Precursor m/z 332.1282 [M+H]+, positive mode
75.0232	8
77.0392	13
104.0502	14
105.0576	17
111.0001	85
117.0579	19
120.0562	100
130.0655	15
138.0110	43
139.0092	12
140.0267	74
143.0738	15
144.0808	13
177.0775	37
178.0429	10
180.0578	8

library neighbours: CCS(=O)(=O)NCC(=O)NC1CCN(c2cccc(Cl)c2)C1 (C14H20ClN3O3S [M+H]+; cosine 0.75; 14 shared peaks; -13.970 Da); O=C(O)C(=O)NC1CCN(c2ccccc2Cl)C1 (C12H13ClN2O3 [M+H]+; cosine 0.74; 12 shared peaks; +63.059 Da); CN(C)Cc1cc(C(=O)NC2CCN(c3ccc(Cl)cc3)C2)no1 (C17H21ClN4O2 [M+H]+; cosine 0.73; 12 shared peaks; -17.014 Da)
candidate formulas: C12H19FN5O3P (-0.1 ppm), C21H17NO3 (+0.2 ppm), C13H21N3O5S (+2.2 ppm), C16H18ClN5O (+2.8 ppm), C14H22FN3OS2 (+6.3 ppm); 61 CHNOPSFCl formulas within 10 ppm
formula: C16H18ClN5O
fragments: 140.0267 C7H7ClN+; 120.0562 C6H6N3+; 111.0001 C6H4Cl+
rdbe: 10
smiles: CNC(=O)c1ccc(NC2CCN(c3ccc(Cl)cc3)C2)nn1
instrument: Bruker timsTOF Pro 2
collision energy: 60 eV
ccs: 181.3
